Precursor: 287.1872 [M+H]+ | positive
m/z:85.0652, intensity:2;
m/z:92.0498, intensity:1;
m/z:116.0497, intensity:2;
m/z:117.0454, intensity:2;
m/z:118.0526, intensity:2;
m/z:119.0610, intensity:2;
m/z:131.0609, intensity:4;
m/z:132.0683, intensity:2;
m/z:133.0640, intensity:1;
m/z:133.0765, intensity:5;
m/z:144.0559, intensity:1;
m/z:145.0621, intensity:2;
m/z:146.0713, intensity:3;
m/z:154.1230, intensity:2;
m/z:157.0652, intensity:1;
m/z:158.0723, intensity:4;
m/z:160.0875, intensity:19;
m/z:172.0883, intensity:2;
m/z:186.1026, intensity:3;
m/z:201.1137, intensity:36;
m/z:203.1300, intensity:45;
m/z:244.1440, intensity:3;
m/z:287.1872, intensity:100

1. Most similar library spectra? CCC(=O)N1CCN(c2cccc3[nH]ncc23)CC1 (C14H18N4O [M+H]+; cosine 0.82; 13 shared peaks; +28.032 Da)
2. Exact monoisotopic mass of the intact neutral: 286.1794
3. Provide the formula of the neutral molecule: C16H22N4O
4. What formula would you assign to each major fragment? 203.1300 C11H15N4+, 201.1137 C11H13N4+, 160.0875 C9H10N3+, 158.0723 C9H8N3+, 133.0765 C8H9N2+
5. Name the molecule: 1-[4-(1H-indazol-4-yl)piperazin-1-yl]-2,2-dimethylpropan-1-one
6. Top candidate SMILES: CC(C)(C)C(=O)N1CCN(c2cccc3[nH]ncc23)CC1
7. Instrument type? Bruker timsTOF Pro 2
8. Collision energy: stepped 20/40/60 eV
9. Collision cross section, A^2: 172.5
